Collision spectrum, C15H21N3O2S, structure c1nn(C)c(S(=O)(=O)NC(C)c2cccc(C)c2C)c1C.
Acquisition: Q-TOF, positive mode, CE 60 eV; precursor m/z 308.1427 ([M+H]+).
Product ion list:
95.061 999 C5H7N2+
97.077 654 C5H9N2+
105.071 181 C8H9+
91.055 129 C7H7+
133.102 125 C10H13+
115.056 98 C9H7+
131.086 94 C10H11+
117.071 89 C9H9+
118.078 63 C9H10+
79.981 59 H2NO2S+
81.046 48 C4H5N2+
77.040 38 C6H5+
176.050 28
79.055 27
CCS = 166.0
